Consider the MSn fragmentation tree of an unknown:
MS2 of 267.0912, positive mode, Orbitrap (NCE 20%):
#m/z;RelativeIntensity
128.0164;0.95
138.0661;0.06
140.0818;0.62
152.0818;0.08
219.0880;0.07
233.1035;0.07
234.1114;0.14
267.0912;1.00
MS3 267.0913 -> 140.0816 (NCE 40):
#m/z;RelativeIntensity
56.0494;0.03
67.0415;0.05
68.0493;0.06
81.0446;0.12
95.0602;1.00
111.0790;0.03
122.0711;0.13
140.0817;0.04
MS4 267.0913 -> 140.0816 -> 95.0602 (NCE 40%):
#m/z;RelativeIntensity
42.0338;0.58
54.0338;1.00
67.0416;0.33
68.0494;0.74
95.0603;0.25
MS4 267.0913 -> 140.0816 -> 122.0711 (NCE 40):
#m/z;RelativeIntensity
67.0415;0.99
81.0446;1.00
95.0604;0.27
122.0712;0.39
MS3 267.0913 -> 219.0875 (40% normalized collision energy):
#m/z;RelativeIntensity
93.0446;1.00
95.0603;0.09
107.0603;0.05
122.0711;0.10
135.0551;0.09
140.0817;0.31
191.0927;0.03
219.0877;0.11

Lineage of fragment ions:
C11H15N4O2S+ -(C5H5NOS)-> C6H10N3O+ -(CH3NO)-> C5H7N2+
C11H15N4O2S+ -(C5H5NOS)-> C6H10N3O+ -(H2O)-> C6H8N3+
C11H15N4O2S+ -(CH4S)-> C10H11N4O2+
ADDUCT: [M+H]+
FORMULA: C11H14N4O2S
SMILES: COc1cc(CN(C)c2nccc(CO)n2)sn1
